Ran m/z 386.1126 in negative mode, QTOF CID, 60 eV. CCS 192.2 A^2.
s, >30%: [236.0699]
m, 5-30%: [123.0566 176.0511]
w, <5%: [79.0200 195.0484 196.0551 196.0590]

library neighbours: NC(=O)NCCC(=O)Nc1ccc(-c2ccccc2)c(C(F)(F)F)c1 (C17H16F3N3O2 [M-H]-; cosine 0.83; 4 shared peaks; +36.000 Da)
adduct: [M-H]-
formula: C20H16F3N3O2
precursor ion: C20H15F3N3O2-
fragments: 236.0699 C13H9F3N-, 176.0511 C13H6N-, 123.0566 C6H7N2O-
smiles: Cc1n[nH]c(=O)c(C(=O)Nc2ccc(-c3ccccc3)c(C(F)(F)F)c2)c1C
